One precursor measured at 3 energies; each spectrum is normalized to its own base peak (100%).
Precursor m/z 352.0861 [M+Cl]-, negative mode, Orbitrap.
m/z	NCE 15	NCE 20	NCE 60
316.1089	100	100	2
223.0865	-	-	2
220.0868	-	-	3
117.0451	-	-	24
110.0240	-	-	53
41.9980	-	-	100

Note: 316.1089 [C19H14N3O2-] is the top peak at low CE, replaced by 41.9980 [CNO-] once the energy is high.
Question: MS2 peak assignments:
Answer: 316.1089 C19H14N3O2-, 41.9980 CNO-
Question: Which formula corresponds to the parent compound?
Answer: C19H15N3O2
Question: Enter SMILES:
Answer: O=C(NC(c1ccccc1)c1nc2ccccc2[nH]1)c1ccco1
